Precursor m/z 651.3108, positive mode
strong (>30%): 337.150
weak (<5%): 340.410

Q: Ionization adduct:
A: [2M+Na]+
Q: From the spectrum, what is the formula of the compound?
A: C16H21F3N2O
Q: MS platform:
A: Bruker timsTOF Pro 2
Q: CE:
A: 40 eV
Q: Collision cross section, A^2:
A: 231.8
